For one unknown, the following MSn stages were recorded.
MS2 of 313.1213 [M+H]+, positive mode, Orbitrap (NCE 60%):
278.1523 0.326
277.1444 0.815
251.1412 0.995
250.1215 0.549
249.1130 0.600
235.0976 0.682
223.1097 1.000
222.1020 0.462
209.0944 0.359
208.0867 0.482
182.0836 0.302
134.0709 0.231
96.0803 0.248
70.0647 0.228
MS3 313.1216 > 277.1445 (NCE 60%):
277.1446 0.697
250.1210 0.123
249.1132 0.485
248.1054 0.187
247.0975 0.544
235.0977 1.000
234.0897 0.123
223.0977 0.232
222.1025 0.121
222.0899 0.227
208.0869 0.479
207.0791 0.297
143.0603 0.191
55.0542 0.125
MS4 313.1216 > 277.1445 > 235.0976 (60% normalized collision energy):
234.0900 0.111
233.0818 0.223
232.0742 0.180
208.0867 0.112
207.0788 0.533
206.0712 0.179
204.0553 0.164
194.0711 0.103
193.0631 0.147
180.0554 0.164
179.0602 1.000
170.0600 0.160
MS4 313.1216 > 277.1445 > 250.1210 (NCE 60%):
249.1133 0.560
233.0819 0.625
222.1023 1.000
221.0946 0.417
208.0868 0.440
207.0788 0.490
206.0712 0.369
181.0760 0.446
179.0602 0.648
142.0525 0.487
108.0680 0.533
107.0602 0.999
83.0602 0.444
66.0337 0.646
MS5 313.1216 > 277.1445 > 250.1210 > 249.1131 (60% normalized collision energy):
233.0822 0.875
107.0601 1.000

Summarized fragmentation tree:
C17H18ClN4+ -(ClH)-> C17H17N4+ -(C3H6)-> C14H11N4+
C17H18ClN4+ -(ClH)-> C17H17N4+ -(C2H3)-> C15H14N4+ -(H)-> C15H13N4+
Formula	C17H17ClN4
Name	3-(2-Chlorophenyl)-5-methyl-7-(pyrrolidin-1-yl)pyrazolo)1,5-a(pyrimidine
Smiles	C1CCN(c2cc(C)nc3c(-c4ccccc4Cl)cnn23)C1
